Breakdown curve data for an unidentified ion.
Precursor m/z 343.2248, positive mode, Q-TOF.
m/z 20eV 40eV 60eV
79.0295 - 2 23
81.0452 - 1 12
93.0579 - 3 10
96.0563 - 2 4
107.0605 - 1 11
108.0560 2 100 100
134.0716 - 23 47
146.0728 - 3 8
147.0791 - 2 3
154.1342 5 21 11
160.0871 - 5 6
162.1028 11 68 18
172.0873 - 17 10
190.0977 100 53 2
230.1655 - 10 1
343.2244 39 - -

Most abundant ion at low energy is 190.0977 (C10H12N3O+); at high energy it is 108.0560 (C5H6N3+).
ADDUCT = [M+H]+
FRAGMENTS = 190.0977 C10H12N3O+, 172.0873 C10H10N3+, 162.1028 C9H12N3+, 154.1342 C8H16N3+, 134.0716 C7H8N3+, 108.0560 C5H6N3+, 107.0605 C6H7N2+, 81.0452 C4H5N2+
FORMULA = C18H26N6O
SMILES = CC(C)(C)Cc1cc(NC(=O)C2CCN(c3cnccn3)CC2)[nH]n1
